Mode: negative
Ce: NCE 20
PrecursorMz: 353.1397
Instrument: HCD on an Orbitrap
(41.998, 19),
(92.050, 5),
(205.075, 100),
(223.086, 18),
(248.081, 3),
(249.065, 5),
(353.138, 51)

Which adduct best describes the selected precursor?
[M-H]-
Exact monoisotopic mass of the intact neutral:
354.1481
Composition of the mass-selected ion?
C22H17N4O-
Elemental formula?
C22H18N4O
What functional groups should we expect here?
amide, benzene ring, pyridine
Top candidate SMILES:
c1cnccc1-c1cc(C(=O)NCCc2ccncc2)c2ccccc2n1
